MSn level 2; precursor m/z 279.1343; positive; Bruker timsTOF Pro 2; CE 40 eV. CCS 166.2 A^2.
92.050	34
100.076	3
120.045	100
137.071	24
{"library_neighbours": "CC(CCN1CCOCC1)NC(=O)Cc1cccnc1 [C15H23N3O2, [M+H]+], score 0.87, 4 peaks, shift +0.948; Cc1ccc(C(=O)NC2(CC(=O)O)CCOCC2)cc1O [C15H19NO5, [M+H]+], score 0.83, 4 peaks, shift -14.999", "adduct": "[M+H]+", "formula": "C14H18N2O4", "smiles": "Cc1ccncc1C(=O)NC1(CC(=O)O)CCOCC1"}
